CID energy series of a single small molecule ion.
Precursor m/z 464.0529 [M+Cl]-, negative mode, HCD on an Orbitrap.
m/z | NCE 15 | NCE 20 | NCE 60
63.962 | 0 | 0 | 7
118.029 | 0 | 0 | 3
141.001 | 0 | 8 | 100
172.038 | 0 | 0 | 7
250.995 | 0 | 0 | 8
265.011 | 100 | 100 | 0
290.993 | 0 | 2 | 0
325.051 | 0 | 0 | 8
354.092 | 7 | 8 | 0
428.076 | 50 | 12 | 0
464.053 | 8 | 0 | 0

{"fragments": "428.076 C20H18N3O4S2-, 265.011 C11H9N2O2S2-", "formula": "C20H19N3O4S2", "name": "2-{[6-(BENZENESULFONYL)PYRIDAZIN-3-YL]SULFANYL}-N-(4-ETHOXYPHENYL)ACETAMIDE", "smiles": "CCOc1ccc(NC(=O)CSc2ccc(S(=O)(=O)c3ccccc3)nn2)cc1"}
